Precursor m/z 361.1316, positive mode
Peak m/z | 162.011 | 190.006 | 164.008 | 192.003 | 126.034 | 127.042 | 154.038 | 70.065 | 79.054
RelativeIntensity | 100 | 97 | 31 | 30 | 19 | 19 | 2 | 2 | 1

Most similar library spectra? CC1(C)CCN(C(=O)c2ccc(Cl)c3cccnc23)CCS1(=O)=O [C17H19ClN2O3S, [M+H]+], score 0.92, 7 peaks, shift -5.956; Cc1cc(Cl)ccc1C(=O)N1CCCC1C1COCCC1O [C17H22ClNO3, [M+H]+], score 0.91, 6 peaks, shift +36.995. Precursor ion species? [M+H]+. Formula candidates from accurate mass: C19H21ClN2O3 (+0.7 ppm), C11H25ClN4O5S (+2.5 ppm), C17H20N4O3S (-3.6 ppm), C17H18ClFN6 (-6.2 ppm); 97 CHNOPSFCl formulas within 10 ppm. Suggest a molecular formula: C19H21ClN2O3. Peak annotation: 190.006 C10H5ClNO+; 162.011 C9H5ClN+; 127.042 C9H5N+; 126.034 C9H4N+. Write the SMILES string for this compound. O=C(c1ccc(Cl)c2cccnc12)N1CCCC1C1COCCC1O. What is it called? 3-[1-(5-chloroquinoline-8-carbonyl)pyrrolidin-2-yl]oxan-4-ol. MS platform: Bruker timsTOF Pro 2. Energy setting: 60 eV. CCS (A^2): 180.8.
